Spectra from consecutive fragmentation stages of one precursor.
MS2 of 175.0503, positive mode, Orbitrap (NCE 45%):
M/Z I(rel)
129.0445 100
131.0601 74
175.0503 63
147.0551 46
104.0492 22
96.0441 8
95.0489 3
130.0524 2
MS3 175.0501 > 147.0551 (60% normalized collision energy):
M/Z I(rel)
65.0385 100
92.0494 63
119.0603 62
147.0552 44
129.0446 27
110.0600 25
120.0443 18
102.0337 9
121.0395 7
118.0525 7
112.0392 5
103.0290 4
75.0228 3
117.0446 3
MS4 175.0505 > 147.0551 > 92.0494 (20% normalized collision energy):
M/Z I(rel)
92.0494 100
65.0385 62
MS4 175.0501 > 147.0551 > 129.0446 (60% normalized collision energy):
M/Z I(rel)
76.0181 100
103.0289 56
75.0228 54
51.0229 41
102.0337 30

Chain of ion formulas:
C9H7N2O2+ -(CO)-> C8H7N2O+ -(C2HNO)-> C6H6N+
C9H7N2O2+ -(CO)-> C8H7N2O+ -(H2O)-> C8H5N2+
{"adduct": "[M+H]+", "formula": "C9H6N2O2", "smiles": "O=C(O)c1cnc2cccnc2c1"}
